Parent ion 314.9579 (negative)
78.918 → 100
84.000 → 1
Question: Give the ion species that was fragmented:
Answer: [M-H]-
Question: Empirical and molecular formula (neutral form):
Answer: C11H7BrF2N2O2
Question: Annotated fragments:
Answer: 78.918 Br-
Question: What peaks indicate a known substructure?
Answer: 78.918 = bromide
Question: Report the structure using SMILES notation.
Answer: c1(F)cc(F)cc(NC(=O)c2cc(C)no2)c1Br
Question: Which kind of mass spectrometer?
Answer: Bruker timsTOF Pro 2
Question: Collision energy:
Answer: 60 eV
Question: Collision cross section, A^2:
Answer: 153.5
